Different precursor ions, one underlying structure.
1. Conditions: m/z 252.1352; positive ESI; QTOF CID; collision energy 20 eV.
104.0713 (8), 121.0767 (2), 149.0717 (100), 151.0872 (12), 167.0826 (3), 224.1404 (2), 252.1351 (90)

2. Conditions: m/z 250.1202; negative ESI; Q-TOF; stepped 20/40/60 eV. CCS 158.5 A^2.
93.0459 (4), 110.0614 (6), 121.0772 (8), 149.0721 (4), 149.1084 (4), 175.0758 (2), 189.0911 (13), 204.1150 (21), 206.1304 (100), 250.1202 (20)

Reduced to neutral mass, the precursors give 251.1279 from 252.1352 as [M+H]+; 251.1275 from 250.1202 as [M-H]-.
{"formula": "C12H17N3O3", "fragments": "from the [M+H]+ precursor, 151.0872 C8H11N2O+; 149.0717 C8H9N2O+; 104.0713 C4H10NO2+", "smiles": "O=C(O)C(C)N(C)C(=O)c1cncnc1C(C)C"}
